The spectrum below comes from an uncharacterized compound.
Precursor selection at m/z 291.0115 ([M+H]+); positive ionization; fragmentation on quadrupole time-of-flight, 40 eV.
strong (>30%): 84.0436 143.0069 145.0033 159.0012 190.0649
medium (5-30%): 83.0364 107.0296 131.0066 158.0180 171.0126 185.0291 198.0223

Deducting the [M+H]+ adduct from the precursor gives 291.0115 - 1.0073 = 290.0042 Da.
62 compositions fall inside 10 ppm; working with C9H8ClFN4O2S (+0.6 ppm; RDBE 7).
Main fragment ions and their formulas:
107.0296 C7H4F+, loss of C2H5ClN4O2S
83.0364 C2H3N4+, loss of C7H6ClFO2S
Proposed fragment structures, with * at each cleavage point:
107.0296 *c1cc(C)c(F)cc1*
83.0364 *Nc1nnc[nH]1
Answer: C9H8ClFN4O2S, Cc1cc(S(=O)(=O)Nc2nnc[nH]2)c(Cl)cc1F
